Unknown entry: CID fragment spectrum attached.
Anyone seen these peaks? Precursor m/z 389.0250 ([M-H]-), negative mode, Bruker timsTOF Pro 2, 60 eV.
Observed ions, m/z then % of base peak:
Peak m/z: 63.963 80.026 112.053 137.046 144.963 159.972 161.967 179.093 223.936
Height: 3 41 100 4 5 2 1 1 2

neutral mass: 390.0320
precursor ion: C14H15Cl2N4O3S-
formula: C14H16Cl2N4O3S
groups: methoxy, sulfonamide, benzene ring, aryl chloride
smiles: Clc1ccc(Cl)cc1S(=O)(=O)NC1CCCn2nc(COC)nc21
